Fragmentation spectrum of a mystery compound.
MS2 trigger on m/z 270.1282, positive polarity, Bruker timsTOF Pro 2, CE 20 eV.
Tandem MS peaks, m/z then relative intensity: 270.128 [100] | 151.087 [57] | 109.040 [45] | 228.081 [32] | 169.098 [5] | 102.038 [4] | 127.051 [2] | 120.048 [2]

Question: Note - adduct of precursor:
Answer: [M+H]+
Question: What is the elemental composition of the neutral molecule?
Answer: C12H19N3O2S
Question: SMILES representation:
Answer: Cc1c(C(=O)N2CCS(=O)CC2)cnn1C(C)C
